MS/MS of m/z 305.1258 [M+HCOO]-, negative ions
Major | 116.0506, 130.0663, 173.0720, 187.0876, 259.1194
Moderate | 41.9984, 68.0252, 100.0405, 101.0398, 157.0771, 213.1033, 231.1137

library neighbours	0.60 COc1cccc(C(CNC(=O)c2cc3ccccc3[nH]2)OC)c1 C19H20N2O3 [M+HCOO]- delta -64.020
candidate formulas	C13H16N4O2 (+1.0 ppm), C13H24OS2 (+2.8 ppm), C10H17FN4O3 (-3.4 ppm), C10H20ClF3N2 (+3.4 ppm); 6 CHNOPSFCl formulas within 5 ppm
formula	C13H16N4O2
precursor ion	C14H17N4O4-
fragments	259.1194 C13H15N4O2-, 100.0405 C4H6NO2-, 41.9984 CNO-
diagnostic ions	41.9984 = cyanate
smiles	OC(C)CNC(=O)Cn1cc(-c2ccccc2)nn1
instrument	Orbitrap ID-X, MSn scans merged into one pseudo-MS2
collision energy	merged NCE 15/20/40/60
